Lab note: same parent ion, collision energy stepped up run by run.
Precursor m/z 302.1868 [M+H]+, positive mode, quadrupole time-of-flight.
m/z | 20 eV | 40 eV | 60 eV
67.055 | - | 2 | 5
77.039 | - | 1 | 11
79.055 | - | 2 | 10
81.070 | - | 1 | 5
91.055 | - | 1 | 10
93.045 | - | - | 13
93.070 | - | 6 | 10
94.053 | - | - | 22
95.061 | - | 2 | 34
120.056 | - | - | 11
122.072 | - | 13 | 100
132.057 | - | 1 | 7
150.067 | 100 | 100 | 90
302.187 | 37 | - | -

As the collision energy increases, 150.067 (C7H8N3O+) gives way to 122.072 (C6H8N3+) as the dominant ion.
- What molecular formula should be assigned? C17H23N3O2
- SMILES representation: c12ccncc1NC(=O)CN2C(=O)CCCC1CCCCC1
- Common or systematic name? 1-(4-cyclohexylbutanoyl)-1H,2H,3H,4H-pyrido[3,4-b]pyrazin-3-one
